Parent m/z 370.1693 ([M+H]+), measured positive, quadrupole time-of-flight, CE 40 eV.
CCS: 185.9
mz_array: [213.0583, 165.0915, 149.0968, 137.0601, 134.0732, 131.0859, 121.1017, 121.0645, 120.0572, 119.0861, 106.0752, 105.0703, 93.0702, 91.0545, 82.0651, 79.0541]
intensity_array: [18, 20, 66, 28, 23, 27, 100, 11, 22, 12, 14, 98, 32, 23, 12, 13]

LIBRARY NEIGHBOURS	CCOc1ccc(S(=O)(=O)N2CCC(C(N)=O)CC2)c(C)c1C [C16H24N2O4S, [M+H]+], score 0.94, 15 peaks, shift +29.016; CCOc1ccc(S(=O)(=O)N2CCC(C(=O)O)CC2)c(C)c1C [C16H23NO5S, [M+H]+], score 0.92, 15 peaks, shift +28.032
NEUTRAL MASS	369.1610
FORMULA	C18H27NO5S
PRECURSOR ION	C18H28NO5S+
GROUPS	ester, sulfonamide, benzene ring, piperidine
SMILES	CCOC(=O)C1CCN(S(=O)(=O)c2ccc(OCC)c(C)c2C)CC1
